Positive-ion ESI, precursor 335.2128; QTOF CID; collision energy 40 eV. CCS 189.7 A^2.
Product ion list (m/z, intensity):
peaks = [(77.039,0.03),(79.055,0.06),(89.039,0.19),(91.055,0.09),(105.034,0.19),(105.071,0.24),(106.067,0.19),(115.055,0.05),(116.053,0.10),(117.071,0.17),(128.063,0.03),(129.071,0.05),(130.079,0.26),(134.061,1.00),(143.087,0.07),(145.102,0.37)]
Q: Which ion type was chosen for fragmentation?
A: [M+H]+
Q: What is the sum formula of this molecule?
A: C22H26N2O
Q: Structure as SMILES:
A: c1(CN)ccc(C(=O)N(C2CC2)C2CC(c3ccccc3C)C2)cc1
